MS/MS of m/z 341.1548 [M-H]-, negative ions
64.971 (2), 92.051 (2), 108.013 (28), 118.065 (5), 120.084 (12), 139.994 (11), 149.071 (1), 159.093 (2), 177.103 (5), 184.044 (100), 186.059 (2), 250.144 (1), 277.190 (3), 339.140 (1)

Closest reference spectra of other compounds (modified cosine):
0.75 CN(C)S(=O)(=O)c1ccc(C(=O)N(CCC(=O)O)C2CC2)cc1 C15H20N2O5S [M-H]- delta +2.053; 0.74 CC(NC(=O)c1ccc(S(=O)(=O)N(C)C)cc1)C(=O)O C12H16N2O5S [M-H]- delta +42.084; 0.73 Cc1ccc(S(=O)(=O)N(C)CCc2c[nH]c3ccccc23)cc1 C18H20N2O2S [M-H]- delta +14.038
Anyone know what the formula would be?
C16H26N2O4S
From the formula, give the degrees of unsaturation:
5
Which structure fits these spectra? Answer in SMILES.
CCNS(=O)(=O)c1ccc(C(=O)NCC(O)CC(C)(C)C)cc1
Instrument:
Bruker timsTOF Pro 2
Collision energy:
40 eV
Collision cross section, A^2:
194.6
